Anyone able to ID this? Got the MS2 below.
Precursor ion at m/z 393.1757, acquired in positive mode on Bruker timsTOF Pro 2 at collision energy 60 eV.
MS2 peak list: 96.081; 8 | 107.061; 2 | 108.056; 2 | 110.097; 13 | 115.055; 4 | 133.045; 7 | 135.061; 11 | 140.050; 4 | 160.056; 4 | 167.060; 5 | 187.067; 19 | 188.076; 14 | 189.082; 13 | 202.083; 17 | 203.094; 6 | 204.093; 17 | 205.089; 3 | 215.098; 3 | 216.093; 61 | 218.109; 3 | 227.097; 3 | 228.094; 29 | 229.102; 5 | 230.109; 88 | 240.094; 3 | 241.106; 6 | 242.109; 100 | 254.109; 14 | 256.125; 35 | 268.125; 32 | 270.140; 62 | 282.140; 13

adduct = [M+H]+
fragments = 270.140 C16H17FN3+; 242.109 C14H13FN3+; 230.109 C13H13FN3+
formula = C19H25FN4O2S
groups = aniline nitrogen; sulfonamide; benzene ring; piperidine; pyrimidine; aryl fluoride
smiles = Cc1cnc(N2CCCC(CN(C)S(C)(=O)=O)C2)nc1-c1ccccc1F
